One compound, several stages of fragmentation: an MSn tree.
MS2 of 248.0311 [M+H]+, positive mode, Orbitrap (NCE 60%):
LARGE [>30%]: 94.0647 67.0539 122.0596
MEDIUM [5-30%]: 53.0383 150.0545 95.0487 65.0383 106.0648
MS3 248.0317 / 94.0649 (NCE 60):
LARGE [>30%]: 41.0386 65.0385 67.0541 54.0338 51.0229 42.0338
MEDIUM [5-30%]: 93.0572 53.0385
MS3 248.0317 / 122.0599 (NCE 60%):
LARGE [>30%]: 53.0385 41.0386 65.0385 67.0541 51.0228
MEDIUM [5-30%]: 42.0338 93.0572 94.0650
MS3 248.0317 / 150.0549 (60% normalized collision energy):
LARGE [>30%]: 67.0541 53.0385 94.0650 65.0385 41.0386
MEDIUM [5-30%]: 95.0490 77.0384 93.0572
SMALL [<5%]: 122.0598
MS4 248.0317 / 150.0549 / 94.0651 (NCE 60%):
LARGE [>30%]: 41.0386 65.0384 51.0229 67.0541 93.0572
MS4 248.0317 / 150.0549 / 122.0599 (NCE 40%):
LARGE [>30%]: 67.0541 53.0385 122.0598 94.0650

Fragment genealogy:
C8H11NO6P+, minus C2H3O6P gives C6H8N+
C8H11NO6P+, minus CH3O5P gives C7H8NO+
C8H11NO6P+, minus H3O4P gives C8H8NO2+, minus C2O2 gives C6H8N+
C8H11NO6P+, minus H3O4P gives C8H8NO2+, minus CO gives C7H8NO+
Formula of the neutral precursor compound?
C8H10NO6P
Top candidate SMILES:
Cc1ncc(COP(=O)(O)O)c(C=O)c1O
Name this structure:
pyridoxal phosphate
